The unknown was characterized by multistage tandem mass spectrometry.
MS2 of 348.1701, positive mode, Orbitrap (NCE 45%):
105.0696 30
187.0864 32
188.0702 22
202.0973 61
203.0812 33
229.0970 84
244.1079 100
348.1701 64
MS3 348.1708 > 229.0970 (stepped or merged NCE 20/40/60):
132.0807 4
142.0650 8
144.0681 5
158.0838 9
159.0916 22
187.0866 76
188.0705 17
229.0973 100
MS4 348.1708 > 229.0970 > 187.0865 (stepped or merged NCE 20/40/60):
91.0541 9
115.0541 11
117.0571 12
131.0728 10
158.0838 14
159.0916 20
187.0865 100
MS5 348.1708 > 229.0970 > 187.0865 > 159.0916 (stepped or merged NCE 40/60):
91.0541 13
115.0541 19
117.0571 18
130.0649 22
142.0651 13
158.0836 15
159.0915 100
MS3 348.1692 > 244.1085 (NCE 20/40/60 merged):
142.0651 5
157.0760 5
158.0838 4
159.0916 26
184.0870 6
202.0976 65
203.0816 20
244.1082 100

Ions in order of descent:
C21H22N3O2+ -(C8H9N)-> C13H13N2O2+ -(C2H2O)-> C11H11N2O+ -(CO)-> C10H11N2+
C21H22N3O2+ -(C8H8)-> C13H14N3O2+
adduct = [M+H]+
formula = C21H21N3O2
smiles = c1cccc(C(C)NC(=O)c2cc(NC(C)=O)cc3nc(C)ccc23)c1
name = 7-ACETAMIDO-2-METHYL-N-(1-PHENYLETHYL)QUINOLINE-5-CARBOXAMIDE
